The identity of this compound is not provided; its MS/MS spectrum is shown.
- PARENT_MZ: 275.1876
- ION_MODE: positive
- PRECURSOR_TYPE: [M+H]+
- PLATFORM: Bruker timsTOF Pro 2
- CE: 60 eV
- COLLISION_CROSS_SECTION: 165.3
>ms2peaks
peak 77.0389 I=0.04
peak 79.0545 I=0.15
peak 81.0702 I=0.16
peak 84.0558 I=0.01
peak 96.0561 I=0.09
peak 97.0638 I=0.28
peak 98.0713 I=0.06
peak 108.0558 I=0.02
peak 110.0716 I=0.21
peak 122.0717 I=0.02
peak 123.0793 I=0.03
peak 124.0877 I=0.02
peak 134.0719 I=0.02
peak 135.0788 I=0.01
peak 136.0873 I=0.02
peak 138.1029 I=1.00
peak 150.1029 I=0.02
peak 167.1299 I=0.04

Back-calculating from [M+H]+, 275.1876 - 1.0073 yields a neutral mass of 274.1803 Da.
Elemental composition C15H22N4O (+3.5 ppm, RDBE 7), picked from 9 formulas within 10 ppm.
Here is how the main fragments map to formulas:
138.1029 C7H12N3+, loss of C8H11NO
110.0716 C5H8N3+, loss of C10H15NO
98.0713 C4H8N3+, loss of C11H15NO
97.0638 C6H9O+, loss of C9H14N4
96.0561 C4H6N3+, loss of C11H17NO
81.0702 C6H9+, loss of C9H14N4O
79.0545 C6H7+, loss of C9H16N4O
Output: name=1-(cyclohex-3-ene-1-carbonyl)-3-(4-methyl-4H-1,2,4-triazol-3-yl)piperidine; formula=C15H22N4O; smiles=Cn1cnnc1C1CCCN(C(=O)C2CC=CCC2)C1
